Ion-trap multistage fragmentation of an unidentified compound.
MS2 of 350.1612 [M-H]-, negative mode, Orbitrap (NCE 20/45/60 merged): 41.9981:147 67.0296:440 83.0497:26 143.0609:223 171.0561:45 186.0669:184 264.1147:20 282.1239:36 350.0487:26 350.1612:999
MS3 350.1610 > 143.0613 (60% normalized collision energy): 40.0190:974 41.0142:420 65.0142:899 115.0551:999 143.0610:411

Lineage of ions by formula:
C19H20N5O2- -(C10H13N3O2)-> C9H7N2-
Question: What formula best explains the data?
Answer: C19H21N5O2
Question: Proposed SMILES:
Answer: O=C(NC1CC(Cn2cccn2)CC1O)c1cccc(-c2ccn[nH]2)c1
